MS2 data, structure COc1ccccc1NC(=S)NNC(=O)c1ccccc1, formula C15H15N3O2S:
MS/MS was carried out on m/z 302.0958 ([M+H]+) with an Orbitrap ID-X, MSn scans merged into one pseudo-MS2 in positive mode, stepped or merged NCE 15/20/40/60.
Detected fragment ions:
m/z:
51.0229; 59.0239; 62.0183; 65.0384; 77.0385; 80.0493; 95.0490; 105.0333; 105.0446; 109.0521; 124.0755; 137.0709; 151.0085; 166.0320; 179.0273
Abundance:
14; 29; 23; 9; 23; 11; 26; 38; 10; 32; 26; 100; 21; 14; 18
